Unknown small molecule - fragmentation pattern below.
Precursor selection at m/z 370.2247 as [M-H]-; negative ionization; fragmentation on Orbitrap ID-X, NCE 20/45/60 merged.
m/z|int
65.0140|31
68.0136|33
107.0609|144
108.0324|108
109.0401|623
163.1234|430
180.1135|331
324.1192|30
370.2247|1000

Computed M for [M-H]-: 370.2247 + 1.0073 = 371.2320
15 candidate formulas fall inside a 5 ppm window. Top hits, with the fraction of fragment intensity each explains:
C20H29N5O2 -0.4 ppm, 98%
C17H30FN5O3 -3.5 ppm, 98%
C18H34N3O3P -4.9 ppm, 98%
Parsimony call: C20H29N5O2 (-0.4 ppm, RDBE 9) beats C17H30FN5O3, which covers the fragments equally but needs more heteroatom kinds.
My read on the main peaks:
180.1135 C9H14N3O-, loss of C11H14N2O
163.1234 C10H15N2-, loss of C10H13N3O2
109.0401 C5H5N2O-, loss of C15H23N3O
107.0609 C6H7N2-, loss of C14H21N3O2
Solution: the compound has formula C20H29N5O2 and SMILES CCC(C)n1ncc(C(=O)Nc2ccnc(OCCN(C)C)c2)c1C1CC1.
